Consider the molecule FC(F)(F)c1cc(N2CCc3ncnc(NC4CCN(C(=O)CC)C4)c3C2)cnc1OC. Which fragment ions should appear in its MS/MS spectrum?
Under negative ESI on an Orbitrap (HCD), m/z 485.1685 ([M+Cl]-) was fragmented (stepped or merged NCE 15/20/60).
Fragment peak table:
major (over 30%): m/z 485.1673, 449.1903 [C21H24F3N6O2-]
moderate (5 to 30%): m/z 245.1398 [C13H17N4O-], 189.1139 [C10H13N4-], 160.0875 [C9H10N3-], 112.9851, 72.0450 [C3H6NO-], 68.9953 [CF3-]
